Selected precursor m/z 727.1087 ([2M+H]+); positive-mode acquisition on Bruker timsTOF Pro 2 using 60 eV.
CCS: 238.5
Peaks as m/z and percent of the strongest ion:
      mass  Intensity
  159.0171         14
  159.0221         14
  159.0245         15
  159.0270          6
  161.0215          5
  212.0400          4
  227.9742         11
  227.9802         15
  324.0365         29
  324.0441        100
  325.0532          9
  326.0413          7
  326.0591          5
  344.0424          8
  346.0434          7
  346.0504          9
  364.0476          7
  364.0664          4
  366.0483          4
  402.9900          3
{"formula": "C13H12F3N3O4S", "smiles": "CCn1cc(S(=O)(=O)Nc2ccc(C(=O)O)c(C(F)(F)F)c2)cn1"}
